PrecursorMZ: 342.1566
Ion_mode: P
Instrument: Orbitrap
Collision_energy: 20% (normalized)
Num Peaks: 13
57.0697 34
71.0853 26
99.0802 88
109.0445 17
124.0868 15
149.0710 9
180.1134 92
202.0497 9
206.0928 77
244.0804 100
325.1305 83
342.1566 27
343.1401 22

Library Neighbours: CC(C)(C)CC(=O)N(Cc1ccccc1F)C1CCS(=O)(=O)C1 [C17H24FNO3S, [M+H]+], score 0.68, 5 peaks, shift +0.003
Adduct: [M+H]+
Neutral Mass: 341.1488
Candidate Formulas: C17H19N5O3 (+1.6 ppm), C14H20FN5O4 (-1.8 ppm), C16H24ClN3O3 (-3.8 ppm); 20 CHNOPSFCl formulas within 5 ppm
Formula: C17H19N5O3
Precursor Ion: C17H20N5O3+
Smiles: O=C(N)c1cccc(NC(=O)C2CC(=O)N(C)C2c2ccnn2C)c1
